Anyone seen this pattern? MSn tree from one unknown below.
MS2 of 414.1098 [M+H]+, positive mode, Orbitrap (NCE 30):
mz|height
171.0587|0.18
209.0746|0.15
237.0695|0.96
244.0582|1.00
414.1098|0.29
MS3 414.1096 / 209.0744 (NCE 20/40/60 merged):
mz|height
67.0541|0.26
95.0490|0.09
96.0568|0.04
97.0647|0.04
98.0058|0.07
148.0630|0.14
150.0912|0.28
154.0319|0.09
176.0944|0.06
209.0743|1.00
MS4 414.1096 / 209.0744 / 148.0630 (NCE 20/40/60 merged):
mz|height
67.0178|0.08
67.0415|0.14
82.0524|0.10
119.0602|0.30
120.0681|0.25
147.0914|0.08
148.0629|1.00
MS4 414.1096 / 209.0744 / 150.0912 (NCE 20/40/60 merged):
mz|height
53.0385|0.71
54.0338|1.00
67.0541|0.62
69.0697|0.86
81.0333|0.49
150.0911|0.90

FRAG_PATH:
C18H19F3N3O3S+, minus C8H6F3NO2 gives C10H13N2OS+, minus C2H5S gives C8H8N2O+
C18H19F3N3O3S+, minus C8H6F3NO2 gives C10H13N2OS+, minus CHNS gives C9H12NO+
{"formula": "C18H18F3N3O3S", "smiles": "CC(C)c1cc(=O)n2c(n1)SCC2CC(=O)Nc1ccc(OC(F)(F)F)cc1"}
